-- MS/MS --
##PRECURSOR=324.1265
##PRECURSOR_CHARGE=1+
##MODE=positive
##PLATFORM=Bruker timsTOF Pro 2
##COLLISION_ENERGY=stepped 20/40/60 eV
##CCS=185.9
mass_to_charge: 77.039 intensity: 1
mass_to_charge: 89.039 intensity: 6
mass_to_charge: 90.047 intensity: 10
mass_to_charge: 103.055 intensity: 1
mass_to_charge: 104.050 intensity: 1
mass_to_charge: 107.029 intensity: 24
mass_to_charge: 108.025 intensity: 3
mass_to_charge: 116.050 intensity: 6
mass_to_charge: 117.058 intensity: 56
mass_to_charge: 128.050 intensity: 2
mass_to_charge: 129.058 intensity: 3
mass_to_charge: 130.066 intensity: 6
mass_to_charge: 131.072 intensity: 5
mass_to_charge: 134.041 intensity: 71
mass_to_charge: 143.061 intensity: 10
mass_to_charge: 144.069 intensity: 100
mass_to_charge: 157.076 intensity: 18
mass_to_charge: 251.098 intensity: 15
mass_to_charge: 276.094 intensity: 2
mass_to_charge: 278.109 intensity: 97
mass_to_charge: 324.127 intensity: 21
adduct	[M+H]+
formula	C17H14FN5O
smiles	N#Cc1ccc(F)c(CNc2ccc(-n3cc(CO)nn3)cc2)c1
